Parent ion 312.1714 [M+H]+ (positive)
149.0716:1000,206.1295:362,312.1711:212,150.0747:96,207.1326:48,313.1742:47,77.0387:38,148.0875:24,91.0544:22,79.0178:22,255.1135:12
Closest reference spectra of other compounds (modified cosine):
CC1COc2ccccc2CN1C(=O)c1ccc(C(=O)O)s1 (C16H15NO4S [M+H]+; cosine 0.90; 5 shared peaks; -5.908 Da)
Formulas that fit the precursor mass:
C15H22FN3O3 (-1.3 ppm), C18H21N3O2 (+2.4 ppm), C10H25N5O4S (+4.5 ppm), C12H23F2N3O4 (-4.9 ppm), C11H26FN5S2 (+8.9 ppm); 24 CHNOPSFCl formulas within 10 ppm
Best-fit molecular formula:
C18H21N3O2
Functional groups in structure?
amide; benzene ring; pyrazole
Translate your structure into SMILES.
c1ccc2c(c1)CN(C(=O)c1cc3n(n1)CCCC3)CC(C)O2
MS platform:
Bruker timsTOF Pro 2
CE:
stepped 20/40/60 eV
Collision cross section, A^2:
172.6
